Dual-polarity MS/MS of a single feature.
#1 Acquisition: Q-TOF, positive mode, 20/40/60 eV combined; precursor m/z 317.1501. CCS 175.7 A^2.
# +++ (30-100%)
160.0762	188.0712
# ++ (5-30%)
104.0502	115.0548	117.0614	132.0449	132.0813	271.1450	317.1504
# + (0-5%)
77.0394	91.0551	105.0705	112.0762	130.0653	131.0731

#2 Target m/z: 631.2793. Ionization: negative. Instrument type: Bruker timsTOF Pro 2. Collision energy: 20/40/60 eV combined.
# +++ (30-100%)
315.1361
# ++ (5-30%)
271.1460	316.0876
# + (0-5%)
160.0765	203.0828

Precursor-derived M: 316.1428 from 317.1501 as [M+H]+, 316.1433 from 631.2793 as [2M-H]-.
1. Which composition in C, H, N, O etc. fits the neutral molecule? C17H20N2O4
2. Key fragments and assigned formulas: from the [M+H]+ precursor, 271.1450 C16H19N2O2+; 188.0712 C11H10NO2+; 160.0762 C10H10NO+; 132.0449 C8H6NO+; 104.0502 C7H6N+
3. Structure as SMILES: CC1(C(=O)O)CCN(C(=O)c2cccc(N3CCCC3=O)c2)C1
